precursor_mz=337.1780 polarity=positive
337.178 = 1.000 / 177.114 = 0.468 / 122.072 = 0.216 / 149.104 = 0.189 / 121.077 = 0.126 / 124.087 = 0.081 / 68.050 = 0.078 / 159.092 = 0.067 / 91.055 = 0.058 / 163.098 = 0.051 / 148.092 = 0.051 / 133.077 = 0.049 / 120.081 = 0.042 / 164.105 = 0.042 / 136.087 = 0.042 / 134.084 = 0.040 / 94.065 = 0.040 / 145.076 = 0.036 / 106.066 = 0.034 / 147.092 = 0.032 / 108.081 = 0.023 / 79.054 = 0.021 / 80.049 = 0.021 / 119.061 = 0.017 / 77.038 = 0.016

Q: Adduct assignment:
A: [M+H]+
Q: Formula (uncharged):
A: C18H20N6O
Q: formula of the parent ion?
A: C18H21N6O+
Q: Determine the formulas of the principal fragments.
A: 177.114 C9H13N4+, 124.087 C6H10N3+, 122.072 C6H8N3+, 121.077 C7H9N2+, 68.050 C4H6N+
Q: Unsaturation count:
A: 12
Q: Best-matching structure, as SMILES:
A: Cc1ccc(-c2noc(CN3CCn4c(nnc4C4CC4)C3)n2)cc1
Q: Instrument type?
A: Bruker timsTOF Pro 2
Q: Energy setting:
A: stepped 20/40/60 eV
Q: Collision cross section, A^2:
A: 174.2
